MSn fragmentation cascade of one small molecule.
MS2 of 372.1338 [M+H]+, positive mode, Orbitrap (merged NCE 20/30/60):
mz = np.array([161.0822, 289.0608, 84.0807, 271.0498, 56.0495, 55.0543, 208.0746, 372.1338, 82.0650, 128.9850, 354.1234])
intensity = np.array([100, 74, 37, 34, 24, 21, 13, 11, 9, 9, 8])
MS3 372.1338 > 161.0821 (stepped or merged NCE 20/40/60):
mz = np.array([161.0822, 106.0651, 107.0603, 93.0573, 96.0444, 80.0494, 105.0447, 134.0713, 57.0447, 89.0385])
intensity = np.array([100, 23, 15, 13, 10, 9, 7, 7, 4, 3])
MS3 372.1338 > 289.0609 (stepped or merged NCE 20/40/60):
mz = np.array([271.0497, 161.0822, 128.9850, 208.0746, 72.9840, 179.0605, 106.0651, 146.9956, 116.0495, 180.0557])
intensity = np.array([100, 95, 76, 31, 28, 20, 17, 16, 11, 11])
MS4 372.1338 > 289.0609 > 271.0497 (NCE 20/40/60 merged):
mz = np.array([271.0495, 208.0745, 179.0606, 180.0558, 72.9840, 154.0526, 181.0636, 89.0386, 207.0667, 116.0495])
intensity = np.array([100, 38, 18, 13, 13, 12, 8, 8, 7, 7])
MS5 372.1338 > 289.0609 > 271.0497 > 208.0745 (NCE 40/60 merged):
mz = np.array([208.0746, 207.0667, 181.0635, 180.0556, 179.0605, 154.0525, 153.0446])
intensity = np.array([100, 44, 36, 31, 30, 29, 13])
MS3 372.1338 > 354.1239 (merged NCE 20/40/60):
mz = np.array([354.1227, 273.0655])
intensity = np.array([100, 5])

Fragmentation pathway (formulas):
C17H19ClN7O+ -(C9H10ClN3O)-> C8H9N4+
C17H19ClN7O+ -(C5H9N)-> C12H10ClN6O+ -(H2O)-> C12H8ClN6+
C17H19ClN7O+ -(H2O)-> C17H17ClN7+
formula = C17H18ClN7O
class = Carboxylic acids and derivatives / Carboxylic acid derivatives
smiles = O=C(Nc1cn[nH]c1-c1ccccn1)c1nn(C2CCNCC2)cc1Cl
